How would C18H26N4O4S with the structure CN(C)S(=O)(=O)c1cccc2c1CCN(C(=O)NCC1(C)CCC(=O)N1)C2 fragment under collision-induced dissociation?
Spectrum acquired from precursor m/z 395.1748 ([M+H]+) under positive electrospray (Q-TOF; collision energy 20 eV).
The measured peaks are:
S above 30% of base peak: [241.101	350.117	395.174]
M 5-30%: [155.082	267.079	351.116]
Collision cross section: 181.4
